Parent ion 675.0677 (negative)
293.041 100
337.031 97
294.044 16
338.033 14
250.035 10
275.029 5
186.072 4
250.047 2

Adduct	[2M-H]-
Neutral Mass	338.0373
Formula	C14H11FN2O5S
Fragments	275.029 C13H8FN2O2S-
Smiles	NC(=O)c1ccccc1NS(=O)(=O)c1ccc(C(=O)O)c(F)c1
Instrument	Bruker timsTOF Pro 2
Collision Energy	stepped 20/40/60 eV
Ccs	224.9
